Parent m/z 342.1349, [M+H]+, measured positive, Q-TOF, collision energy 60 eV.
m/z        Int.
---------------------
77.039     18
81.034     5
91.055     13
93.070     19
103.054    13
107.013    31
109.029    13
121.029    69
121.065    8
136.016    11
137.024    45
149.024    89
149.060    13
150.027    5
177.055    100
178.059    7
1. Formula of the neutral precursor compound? C19H19NO5
2. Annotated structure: O=C(NCC(C(=O)O)c1ccccc1)c1ccc2c(c1)OCCCO2
